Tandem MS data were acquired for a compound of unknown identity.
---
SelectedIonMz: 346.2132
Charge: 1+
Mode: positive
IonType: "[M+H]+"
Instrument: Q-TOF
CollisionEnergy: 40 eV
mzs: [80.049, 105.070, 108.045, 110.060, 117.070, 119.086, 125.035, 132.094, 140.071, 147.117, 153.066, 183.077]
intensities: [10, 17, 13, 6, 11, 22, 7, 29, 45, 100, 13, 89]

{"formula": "C19H27N3O3", "smiles": "COCCn1cc(CNCc2ccc(C(C)(C)C)cc2)c(=O)[nH]c1=O", "name": "5-({[(4-tert-butylphenyl)methyl]amino}methyl)-1-(2-methoxyethyl)-1,2,3,4-tetrahydropyrimidine-2,4-dione"}
